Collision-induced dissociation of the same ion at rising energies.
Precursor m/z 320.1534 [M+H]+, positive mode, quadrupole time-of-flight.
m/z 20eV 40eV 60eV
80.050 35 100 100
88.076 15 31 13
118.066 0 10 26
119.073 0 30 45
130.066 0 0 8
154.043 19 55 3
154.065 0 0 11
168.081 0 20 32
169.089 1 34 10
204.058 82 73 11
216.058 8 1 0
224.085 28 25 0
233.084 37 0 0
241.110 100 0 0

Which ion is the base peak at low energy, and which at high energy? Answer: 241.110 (C12H18ClN2O+) and 80.050 (C5H6N+), respectively.
FRAGMENTS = 241.110 C12H18ClN2O+; 233.084 C13H14ClN2+; 224.085 C12H15ClNO+; 204.058 C12H11ClN+; 169.089 C12H11N+; 168.081 C12H10N+; 154.065 C11H8N+; 154.043 C8H9ClN+
FORMULA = C17H22ClN3O
SMILES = Clc1ccc(C(CNCc2cc[nH]c2)N2CCOCC2)cc1
